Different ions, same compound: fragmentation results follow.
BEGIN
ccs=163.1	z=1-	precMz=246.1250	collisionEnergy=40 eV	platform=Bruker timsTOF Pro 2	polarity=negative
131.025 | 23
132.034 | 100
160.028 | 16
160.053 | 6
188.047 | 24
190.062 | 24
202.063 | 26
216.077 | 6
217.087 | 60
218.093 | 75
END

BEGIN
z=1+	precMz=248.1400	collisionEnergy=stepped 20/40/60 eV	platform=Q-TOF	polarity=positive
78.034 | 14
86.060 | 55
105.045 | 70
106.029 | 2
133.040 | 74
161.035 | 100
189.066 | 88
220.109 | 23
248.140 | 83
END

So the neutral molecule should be 247.1323 from 246.1250 as [M-H]-, 247.1327 from 248.1400 as [M+H]+.
State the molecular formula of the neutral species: C13H17N3O2
Determine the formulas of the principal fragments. from the [M-H]- precursor, 218.093 C11H12N3O2-, 217.087 C11H11N3O2-, 202.063 C10H8N3O2-, 188.047 C9H6N3O2-, 132.034 C7H4N2O-
What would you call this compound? 2-ethoxy-N-ethyl-N-methyl-1H-1,3-benzodiazole-5-carboxamide
Proposed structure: CCOc1nc2cc(C(=O)N(C)CC)ccc2[nH]1
